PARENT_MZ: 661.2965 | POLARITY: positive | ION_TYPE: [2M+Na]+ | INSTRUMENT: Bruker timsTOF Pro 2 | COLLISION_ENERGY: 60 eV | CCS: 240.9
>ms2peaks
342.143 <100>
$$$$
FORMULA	C16H21N3O4
FRAGMENTS	342.143 C16H21N3NaO4+
